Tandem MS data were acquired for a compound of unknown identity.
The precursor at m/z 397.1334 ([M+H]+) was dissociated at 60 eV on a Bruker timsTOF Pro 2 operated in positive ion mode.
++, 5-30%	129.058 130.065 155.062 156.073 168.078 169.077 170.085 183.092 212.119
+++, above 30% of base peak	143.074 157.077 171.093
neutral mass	396.1256
precursor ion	C20H21N4O3S+
fragments	183.092 C12H11N2+; 171.093 C11H11N2+; 169.077 C11H9N2+; 157.077 C10H9N2+; 129.058 C9H7N+
formula	C20H20N4O3S
rdbe	13
groups	amide; aniline nitrogen; sulfonamide; benzene ring; pyridine; piperazine
smiles	NC(=O)c1cccc(S(=O)(=O)N2CCN(c3cncc4ccccc34)CC2)c1
